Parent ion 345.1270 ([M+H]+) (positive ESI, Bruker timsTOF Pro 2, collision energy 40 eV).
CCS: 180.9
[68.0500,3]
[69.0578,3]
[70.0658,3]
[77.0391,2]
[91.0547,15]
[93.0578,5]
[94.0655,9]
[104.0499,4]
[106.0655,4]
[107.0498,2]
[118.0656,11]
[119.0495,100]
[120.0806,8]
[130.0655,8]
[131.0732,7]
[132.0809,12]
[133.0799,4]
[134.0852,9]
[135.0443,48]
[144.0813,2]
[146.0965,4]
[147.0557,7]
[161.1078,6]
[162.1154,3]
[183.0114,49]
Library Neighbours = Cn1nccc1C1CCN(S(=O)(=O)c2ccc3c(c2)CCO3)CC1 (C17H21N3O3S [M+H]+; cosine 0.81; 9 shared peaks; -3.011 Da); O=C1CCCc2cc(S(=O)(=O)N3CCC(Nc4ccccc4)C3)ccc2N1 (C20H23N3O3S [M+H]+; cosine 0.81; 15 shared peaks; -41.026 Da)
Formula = C18H20N2O3S
Fragments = 183.0114 C8H7O3S+; 119.0495 C8H7O+; 91.0547 C7H7+
Smiles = O=S(=O)(c1ccc2c(c1)CCO2)N1CCC(Nc2ccccc2)C1
